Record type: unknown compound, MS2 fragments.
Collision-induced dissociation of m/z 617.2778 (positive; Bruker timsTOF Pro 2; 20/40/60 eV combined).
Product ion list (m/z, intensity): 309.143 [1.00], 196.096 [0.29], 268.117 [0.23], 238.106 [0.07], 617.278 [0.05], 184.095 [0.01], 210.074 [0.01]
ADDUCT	[2M+H]+
NEUTRAL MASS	308.1348
FRAGMENTS	238.106 C10H15F3NO2+; 196.096 C10H14NO3+
FORMULA	C13H19F3N2O3
GROUPS	amide; alcohol; trifluoromethyl
SMILES	CC(=O)N1CC(C(=O)N2CCCC(O)(C(F)(F)F)CC2)C1
